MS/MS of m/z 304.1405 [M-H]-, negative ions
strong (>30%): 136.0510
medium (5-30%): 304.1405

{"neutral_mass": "305.1488", "formula": "C14H19N5O3", "smiles": "CCC(=O)N1CCC(NC(=O)Nc2ccc(C(N)=O)nc2)C1", "name": "5-{[(1-propanoylpyrrolidin-3-yl)carbamoyl]amino}pyridine-2-carboxamide", "instrument": "Orbitrap ID-X", "collision_energy": "15% (normalized)"}
